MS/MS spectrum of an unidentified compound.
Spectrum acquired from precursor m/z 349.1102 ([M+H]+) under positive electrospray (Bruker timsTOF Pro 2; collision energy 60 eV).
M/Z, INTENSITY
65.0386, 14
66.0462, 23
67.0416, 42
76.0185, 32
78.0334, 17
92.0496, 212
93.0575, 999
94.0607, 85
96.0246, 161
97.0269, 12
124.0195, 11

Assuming [M+H]+, subtracting the adduct gives 349.1102 - 1.0073 = 348.1029 Da for the neutral.
Entry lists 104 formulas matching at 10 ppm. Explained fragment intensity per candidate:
C16H14F2N4O3 -1.4 ppm, 100%
C19H13FN4O2 +1.9 ppm, 100%
C9H11F3N10O2 +3.1 ppm, 100%
While C19H13FN4O2 and C16H14F2N4O3 explain an equal share of the peaks, the assignment goes to C19H13FN4O2 (+1.9 ppm, RDBE 15).
Peak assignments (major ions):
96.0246 C5H3FN+, loss of C14H11N3O2
92.0496 C6H6N+, loss of C13H8FN3O2
76.0185 C5H2N+, loss of C14H12FN3O2
Parts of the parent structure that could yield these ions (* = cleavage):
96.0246 *c1cncc(F)c1
92.0496 *Cc1cccnc1
76.0185 *c1cccnc1
Best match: 3-fluoro-5-(3-{3-[(pyridin-3-yl)methoxy]phenyl}-1,2,4-oxadiazol-5-yl)pyridine (C19H13FN4O2), SMILES Fc1cncc(-c2nc(-c3cccc(OCc4cccnc4)c3)no2)c1
